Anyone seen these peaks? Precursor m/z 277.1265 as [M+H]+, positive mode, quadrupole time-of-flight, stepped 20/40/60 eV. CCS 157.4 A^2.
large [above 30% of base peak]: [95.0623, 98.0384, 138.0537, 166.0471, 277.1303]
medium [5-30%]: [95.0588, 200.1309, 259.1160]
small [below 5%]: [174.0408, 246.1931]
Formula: C11H15F3N4O
Smiles: Cn1nccc1CNC(=O)C1CNCC1C(F)(F)F
Name: (3S,4S)-N-[(1-methyl-1H-pyrazol-5-yl)methyl]-4-(trifluoromethyl)pyrrolidine-3-carboxamide
